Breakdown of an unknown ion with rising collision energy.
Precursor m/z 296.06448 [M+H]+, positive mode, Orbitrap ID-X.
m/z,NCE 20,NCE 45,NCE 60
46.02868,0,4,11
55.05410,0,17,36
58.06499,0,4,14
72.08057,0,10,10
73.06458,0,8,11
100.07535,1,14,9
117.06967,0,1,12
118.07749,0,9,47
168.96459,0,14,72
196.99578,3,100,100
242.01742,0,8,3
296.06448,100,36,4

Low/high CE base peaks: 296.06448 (C14H19BrNO+) / 196.99578 (C9H10Br+).
Which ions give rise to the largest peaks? 196.99578 C9H10Br+; 118.07749 C9H10+; 117.06967 C9H9+; 100.07535 C5H10NO+; 73.06458 C4H9O+; 58.06499 C3H8N+; 55.05410 C4H7+. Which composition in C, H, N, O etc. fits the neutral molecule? C14H18BrNO. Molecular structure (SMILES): CC1(C)COC(C(C)(C)c2ccc(Br)cc2)=N1.
